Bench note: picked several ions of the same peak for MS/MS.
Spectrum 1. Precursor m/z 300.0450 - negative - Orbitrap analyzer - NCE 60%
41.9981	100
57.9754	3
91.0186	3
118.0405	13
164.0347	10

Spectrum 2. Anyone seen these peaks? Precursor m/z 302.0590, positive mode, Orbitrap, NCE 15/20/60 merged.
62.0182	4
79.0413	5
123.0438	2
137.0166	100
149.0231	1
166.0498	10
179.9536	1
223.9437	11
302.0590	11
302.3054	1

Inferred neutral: 301.0523 from 300.0450 as [M-H]-; 301.0517 from 302.0590 as [M+H]+
FORMULA: C14H11N3O3S
FRAGMENTS: from the [M-H]- precursor, 164.0347 C8H6NO3-, 91.0186 C6H3O-, 57.9754 CNS-, 41.9981 CNO-
SMILES: O=C(NC(=S)Nc1cccnc1)c1ccc2c(c1)OCO2
